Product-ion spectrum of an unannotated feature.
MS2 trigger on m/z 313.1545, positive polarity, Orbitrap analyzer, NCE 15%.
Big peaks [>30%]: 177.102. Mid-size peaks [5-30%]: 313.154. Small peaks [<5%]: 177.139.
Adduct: [M+H]+
Formula: C18H20N2O3
Smiles: c1(C)cc(C)cnc1C(=O)N1CCOc2cc(OC)ccc2C1
